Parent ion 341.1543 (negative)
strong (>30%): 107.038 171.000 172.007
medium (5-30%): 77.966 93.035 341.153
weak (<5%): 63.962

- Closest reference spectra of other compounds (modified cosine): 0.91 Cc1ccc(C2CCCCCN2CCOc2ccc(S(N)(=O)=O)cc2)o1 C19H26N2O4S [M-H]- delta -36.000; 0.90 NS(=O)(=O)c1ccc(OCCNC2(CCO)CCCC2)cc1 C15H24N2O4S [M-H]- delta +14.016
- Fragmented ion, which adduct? [M-H]-
- Neutral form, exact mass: 342.1613
- Formulas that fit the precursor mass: C16H26N2O4S (+0.7 ppm), C14H28FO6P (+2.4 ppm), C16H27ClN4S (-8.5 ppm); 54 CHNOPSFCl formulas within 10 ppm
- What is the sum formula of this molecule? C16H26N2O4S
- Rings/DBs: 5
- Candidate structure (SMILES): CCCC1(CO)CCN(CCOc2ccc(S(N)(=O)=O)cc2)C1
- Name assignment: 4-{2-[3-(hydroxymethyl)-3-propylpyrrolidin-1-yl]ethoxy}benzene-1-sulfonamide
- MS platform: Bruker timsTOF Pro 2
- Collision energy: 40 eV
- Collision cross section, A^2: 179.1
